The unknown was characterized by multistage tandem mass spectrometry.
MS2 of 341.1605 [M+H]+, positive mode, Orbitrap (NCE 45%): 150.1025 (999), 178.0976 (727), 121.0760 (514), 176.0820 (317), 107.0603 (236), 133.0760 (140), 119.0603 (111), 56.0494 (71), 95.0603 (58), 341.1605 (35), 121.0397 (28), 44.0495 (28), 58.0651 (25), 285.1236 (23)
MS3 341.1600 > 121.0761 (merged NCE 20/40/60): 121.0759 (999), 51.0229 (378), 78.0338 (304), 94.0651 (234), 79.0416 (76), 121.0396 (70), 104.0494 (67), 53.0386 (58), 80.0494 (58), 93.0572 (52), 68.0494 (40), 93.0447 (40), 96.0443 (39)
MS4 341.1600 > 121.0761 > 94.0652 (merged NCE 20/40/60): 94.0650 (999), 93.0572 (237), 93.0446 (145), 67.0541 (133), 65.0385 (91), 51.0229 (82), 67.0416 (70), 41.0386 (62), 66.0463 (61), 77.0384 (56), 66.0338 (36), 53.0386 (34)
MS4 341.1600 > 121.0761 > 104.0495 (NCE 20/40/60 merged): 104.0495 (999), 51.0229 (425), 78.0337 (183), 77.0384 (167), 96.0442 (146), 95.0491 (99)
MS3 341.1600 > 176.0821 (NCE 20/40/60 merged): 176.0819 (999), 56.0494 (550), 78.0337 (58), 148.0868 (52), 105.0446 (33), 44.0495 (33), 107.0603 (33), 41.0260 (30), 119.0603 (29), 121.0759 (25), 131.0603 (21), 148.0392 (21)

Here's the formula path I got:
C18H21N4O3+ -(C11H12N2O3)-> C7H9N2+ -(CHN)-> C6H8N+
C18H21N4O3+ -(C11H12N2O3)-> C7H9N2+ -(H3N)-> C7H6N+
C18H21N4O3+ -(C9H11NO2)-> C9H10N3O+
- Best-fit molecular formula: C18H20N4O3
- Please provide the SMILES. CCOc1ccc(NC(=O)N2CCN(c3cccnc3)C(=O)C2)cc1
